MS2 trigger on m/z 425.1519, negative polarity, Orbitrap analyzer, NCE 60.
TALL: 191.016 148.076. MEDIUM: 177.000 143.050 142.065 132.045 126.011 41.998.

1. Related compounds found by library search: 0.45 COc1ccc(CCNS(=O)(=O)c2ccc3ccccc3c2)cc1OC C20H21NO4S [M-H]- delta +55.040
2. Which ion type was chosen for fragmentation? [M-H]-
3. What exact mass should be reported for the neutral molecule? 426.1613
4. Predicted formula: C23H26N2O4S
5. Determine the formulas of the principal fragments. 191.016 C10H7O2S-, 148.076 C9H10NO-, 142.065 C10H8N-, 132.045 C8H6NO-
6. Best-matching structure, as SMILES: c1ccc2cccc(S(=O)(=O)NCC(c3cccc(OC)c3)N3CCOCC3)c2c1
